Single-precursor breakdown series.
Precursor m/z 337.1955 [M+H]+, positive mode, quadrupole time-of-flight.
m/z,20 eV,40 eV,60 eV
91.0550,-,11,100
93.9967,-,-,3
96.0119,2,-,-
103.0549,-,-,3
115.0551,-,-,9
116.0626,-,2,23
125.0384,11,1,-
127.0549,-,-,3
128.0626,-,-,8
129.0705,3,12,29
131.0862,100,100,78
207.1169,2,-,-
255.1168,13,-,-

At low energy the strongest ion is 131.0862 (C10H11+), but at high energy 91.0550 (C7H7+) outgrows it.
Assign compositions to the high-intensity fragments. 255.1168 C12H19N2O2S+; 131.0862 C10H11+; 129.0705 C10H9+; 125.0384 C10H5+; 116.0626 C9H8+; 91.0550 C7H7+
Best-fit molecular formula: C18H28N2O2S
Tentative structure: CN(C1CCCCC1)S(=O)(=O)N(C)C1CCc2ccccc2C1
